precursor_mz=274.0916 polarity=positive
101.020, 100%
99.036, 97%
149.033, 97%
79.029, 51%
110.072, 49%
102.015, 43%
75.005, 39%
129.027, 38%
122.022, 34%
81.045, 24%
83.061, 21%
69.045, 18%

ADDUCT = [M+H]+
FORMULA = C10H10F3N5O
NAME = N-(1-methyl-1H-pyrazol-4-yl)-2-[3-(trifluoromethyl)-1H-pyrazol-1-yl]acetamide
SMILES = Cn1cc(NC(=O)Cn2ccc(C(F)(F)F)n2)cn1
INSTRUMENT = Bruker timsTOF Pro 2
COLLISION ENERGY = 60 eV
CCS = 159.8
